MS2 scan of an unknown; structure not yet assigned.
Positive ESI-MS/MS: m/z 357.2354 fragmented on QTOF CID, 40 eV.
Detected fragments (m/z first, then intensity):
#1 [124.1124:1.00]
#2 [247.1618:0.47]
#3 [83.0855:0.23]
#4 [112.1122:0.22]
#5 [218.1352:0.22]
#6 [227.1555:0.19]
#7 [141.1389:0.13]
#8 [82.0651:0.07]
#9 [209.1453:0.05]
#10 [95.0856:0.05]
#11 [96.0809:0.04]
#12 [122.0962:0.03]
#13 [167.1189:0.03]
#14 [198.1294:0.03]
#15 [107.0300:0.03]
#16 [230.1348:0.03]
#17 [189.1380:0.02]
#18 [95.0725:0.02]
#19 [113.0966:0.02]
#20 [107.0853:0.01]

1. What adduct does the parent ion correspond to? [M+H]+
2. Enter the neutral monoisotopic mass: 356.2275
3. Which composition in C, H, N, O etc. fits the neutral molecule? C19H30F2N2O2
4. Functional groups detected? amide, piperidine
5. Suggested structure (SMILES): CC(C(=O)N1CCC(C2(NC(=O)CC(C)(F)F)CC2)CC1)C1CCC1
6. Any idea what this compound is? N-{1-[1-(2-cyclobutylpropanoyl)piperidin-4-yl]cyclopropyl}-3,3-difluorobutanamide
